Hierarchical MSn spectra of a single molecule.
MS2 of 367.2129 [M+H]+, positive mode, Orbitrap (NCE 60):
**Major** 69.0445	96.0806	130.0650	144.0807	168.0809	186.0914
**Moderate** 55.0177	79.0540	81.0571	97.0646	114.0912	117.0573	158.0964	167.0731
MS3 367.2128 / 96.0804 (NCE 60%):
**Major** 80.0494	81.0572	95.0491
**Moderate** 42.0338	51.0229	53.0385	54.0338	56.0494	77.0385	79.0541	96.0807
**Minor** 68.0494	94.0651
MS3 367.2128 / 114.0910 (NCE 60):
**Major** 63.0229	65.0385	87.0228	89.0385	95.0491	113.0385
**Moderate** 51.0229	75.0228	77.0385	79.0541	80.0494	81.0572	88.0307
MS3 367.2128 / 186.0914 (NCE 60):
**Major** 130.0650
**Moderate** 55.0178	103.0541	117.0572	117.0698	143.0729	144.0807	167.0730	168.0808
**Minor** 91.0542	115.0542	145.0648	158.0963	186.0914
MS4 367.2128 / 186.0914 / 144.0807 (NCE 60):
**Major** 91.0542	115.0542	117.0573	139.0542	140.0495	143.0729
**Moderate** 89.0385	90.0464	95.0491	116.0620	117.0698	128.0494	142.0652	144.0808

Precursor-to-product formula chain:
C21H27N4O2+, minus C15H17N3O2 gives C6H10N+
C21H27N4O2+, minus C15H15N3O gives C6H12NO+
C21H27N4O2+, minus C9H15N3O gives C12H12NO+, minus C2H2O gives C10H10N+
{"formula": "C21H26N4O2", "smiles": "c12ccccc1[nH]cc2CCCC(=O)NC1CC(Cn2ccnc2)CC1O"}
